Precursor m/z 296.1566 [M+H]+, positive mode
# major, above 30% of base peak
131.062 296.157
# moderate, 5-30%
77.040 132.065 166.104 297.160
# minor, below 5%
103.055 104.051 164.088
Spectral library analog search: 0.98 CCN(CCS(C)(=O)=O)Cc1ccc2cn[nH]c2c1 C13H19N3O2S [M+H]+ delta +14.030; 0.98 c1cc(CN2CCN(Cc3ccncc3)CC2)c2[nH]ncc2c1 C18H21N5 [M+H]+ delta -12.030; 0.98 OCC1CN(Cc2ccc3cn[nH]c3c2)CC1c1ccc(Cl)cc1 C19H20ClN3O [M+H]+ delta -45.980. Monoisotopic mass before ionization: 295.1485. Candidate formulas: C18H18FN3 (+2.9 ppm), C13H24F2NO2P (-6.6 ppm), C14H24ClF2NO (-7.2 ppm); 19 CHNOPSFCl formulas within 10 ppm. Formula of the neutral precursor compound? C18H18FN3. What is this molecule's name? 6-{[3-(2-fluorophenyl)pyrrolidin-1-yl]methyl}-1H-indazole. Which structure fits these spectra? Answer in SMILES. Fc1ccccc1C1CCN(Cc2ccc3cn[nH]c3c2)C1. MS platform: Bruker timsTOF Pro 2. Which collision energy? 20/40/60 eV combined. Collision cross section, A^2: 173.8.
